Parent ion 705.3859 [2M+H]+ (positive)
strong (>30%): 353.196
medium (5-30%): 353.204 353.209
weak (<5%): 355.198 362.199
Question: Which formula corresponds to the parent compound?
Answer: C20H24N4O2
Question: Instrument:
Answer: Bruker timsTOF Pro 2
Question: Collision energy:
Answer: 20 eV
Question: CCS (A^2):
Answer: 287.5
